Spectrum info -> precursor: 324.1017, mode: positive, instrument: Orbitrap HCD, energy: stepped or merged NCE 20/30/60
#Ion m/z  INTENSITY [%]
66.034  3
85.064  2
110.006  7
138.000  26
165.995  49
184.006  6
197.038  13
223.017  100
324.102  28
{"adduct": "[M+H]+", "formula": "C14H17N3O4S", "smiles": "Cn1c(=O)c2cc(C(=O)NCC3CCCO3)sc2n(C)c1=O"}
